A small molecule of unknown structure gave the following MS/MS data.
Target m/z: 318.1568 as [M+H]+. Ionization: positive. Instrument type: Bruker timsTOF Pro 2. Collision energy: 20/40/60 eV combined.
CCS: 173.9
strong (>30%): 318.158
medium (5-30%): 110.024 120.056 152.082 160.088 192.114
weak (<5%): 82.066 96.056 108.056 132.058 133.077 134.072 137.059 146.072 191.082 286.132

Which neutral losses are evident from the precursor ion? CH4O (methanol) to 286.132
Which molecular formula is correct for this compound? C15H19N5O3
Functional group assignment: amide; methoxy; aniline nitrogen; pyrrolidine; pyrimidine
Give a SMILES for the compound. COC1CC(CNC(=O)c2coc(C)n2)N(c2ccncn2)C1
